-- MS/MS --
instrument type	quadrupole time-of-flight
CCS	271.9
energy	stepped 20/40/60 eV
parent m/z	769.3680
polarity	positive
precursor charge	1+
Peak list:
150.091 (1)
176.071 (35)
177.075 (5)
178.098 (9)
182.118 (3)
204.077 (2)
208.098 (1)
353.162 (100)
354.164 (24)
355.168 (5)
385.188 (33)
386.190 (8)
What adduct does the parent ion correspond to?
[2M+H]+
Determine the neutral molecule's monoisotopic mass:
384.1798
State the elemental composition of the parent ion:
C40H49N8O8+
Which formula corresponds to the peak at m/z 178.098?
C9H12N3O+
What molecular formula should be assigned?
C20H24N4O4
rdbe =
11
Which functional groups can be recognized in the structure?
ester, amide, methoxy, urea, benzene ring
Structure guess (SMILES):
CCCc1c(C(=O)Nc2cccc(N3CCNC3=O)c2)[nH]c(C)c1C(=O)OC
